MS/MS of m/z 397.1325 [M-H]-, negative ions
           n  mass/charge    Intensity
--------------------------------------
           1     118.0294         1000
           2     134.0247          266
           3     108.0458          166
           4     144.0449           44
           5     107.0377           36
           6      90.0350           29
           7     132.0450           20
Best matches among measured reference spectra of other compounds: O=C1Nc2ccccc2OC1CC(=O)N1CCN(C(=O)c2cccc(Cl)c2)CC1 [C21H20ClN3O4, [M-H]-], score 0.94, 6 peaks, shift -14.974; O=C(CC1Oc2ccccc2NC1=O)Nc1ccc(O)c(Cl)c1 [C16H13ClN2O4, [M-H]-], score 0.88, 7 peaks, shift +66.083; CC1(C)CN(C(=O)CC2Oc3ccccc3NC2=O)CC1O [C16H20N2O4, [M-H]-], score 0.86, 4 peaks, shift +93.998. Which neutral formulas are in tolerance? C22H23ClN2O3 (+0.1 ppm), C10H17F3N10O4 (+2.9 ppm), C14H20FN8O3P (+4.5 ppm); 153 CHNOPSFCl formulas within 10 ppm. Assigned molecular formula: C22H23ClN2O3. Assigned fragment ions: 134.0247 C7H4NO2-, 118.0294 C7H4NO-, 108.0458 C6H6NO-. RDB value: 12. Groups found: amide, lactam, benzene ring, piperidine, aryl chloride. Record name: 2-{2-[4-(3-chlorophenyl)-4-methylpiperidin-1-yl]-2-oxoethyl}-3,4-dihydro-2H-1,4-benzoxazin-3-one. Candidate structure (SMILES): c1cc(Cl)cc(C2(C)CCN(C(=O)CC3Oc4ccccc4NC3=O)CC2)c1. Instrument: Bruker timsTOF Pro 2. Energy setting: 60 eV. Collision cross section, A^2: 194.7.
